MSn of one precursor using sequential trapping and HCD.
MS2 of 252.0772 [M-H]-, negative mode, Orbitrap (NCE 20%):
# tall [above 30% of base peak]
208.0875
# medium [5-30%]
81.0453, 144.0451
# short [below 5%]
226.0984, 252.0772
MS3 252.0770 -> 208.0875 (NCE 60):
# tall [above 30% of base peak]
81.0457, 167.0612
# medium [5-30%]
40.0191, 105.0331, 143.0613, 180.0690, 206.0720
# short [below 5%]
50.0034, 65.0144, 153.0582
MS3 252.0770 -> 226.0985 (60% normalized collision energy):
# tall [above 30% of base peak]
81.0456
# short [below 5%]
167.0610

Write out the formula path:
C14H10N3O2- -(CO2)-> C13H10N3-
formula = C14H11N3O2
smiles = Cc1nccn1-c1cc(C(=O)O)c2ccccc2n1
